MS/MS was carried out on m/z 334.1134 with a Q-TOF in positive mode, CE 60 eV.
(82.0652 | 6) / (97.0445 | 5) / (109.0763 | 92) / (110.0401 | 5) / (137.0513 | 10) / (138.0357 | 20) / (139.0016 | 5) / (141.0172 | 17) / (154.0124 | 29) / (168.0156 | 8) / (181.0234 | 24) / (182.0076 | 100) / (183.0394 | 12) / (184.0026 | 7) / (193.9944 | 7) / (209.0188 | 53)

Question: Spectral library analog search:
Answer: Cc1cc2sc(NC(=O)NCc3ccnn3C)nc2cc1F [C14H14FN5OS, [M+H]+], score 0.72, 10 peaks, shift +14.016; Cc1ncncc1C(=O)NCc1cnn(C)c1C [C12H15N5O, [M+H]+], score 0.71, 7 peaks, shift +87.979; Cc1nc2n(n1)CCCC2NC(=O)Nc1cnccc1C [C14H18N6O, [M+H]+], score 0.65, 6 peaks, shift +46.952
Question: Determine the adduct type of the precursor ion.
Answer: [M+H]+
Question: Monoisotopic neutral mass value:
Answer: 333.1060
Question: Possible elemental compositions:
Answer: C15H16FN5OS (+0.5 ppm), C9H19Cl2F2N7 (+4.3 ppm), C9H16ClF4N7 (-9.2 ppm); 65 CHNOPSFCl formulas within 10 ppm
Question: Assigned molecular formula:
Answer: C15H16FN5OS
Question: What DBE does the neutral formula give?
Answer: 10
Question: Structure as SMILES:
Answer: c12cc(F)c(C)cc1sc(NC(=O)NCCc1ccn(C)n1)n2
